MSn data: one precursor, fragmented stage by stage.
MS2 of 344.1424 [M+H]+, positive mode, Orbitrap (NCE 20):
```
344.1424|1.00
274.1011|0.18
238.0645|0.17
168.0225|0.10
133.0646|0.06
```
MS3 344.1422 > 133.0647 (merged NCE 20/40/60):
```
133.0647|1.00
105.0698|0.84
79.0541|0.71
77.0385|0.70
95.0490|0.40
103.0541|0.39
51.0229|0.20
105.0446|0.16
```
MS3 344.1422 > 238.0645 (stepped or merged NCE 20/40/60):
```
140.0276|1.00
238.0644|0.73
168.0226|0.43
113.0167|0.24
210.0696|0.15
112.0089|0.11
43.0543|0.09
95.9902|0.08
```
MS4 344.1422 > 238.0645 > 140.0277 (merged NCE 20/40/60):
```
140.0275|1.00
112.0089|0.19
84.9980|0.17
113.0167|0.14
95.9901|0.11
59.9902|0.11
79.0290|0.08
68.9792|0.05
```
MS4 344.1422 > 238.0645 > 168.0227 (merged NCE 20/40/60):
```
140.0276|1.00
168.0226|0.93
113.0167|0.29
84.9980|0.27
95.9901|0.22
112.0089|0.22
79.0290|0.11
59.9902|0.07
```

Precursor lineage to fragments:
C18H22N3O2S+ -(C9H13N3OS)-> C9H9O+
C18H22N3O2S+ -(C8H10)-> C10H12N3O2S+ -(C5H6O2)-> C5H6N3S+
C18H22N3O2S+ -(C8H10)-> C10H12N3O2S+ -(C4H6O)-> C6H6N3OS+
1. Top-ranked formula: C18H21N3O2S
2. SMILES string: Cc1ccc(C(=O)CSc2ccc(NC(=O)C(C)C)nn2)c(C)c1
